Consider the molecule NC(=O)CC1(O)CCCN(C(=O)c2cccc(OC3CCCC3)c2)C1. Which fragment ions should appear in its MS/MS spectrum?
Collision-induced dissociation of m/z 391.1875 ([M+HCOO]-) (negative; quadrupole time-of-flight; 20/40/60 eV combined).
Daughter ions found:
286.1461 999
345.1822 425
218.0823 80
216.0666 69
217.0738 46
